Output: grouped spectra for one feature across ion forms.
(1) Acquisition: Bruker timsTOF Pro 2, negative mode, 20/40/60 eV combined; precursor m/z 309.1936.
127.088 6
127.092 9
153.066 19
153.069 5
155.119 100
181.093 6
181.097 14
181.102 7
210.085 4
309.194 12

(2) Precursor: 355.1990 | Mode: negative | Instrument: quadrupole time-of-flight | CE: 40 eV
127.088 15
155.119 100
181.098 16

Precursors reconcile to 310.2009 from 309.1936 as [M-H]-, 310.2008 from 355.1990 as [M+HCOO]-.
Q: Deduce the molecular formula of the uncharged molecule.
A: C15H26N4O3
Q: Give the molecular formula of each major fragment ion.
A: from the [M-H]- precursor, 181.097 C9H13N2O2-, 155.119 C8H15N2O-, 153.066 C7H9N2O2-, 127.088 C6H11N2O-
Q: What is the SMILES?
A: N(CCNC(=O)NCC(=O)NC1CCCCC1)C(=O)C1CC1
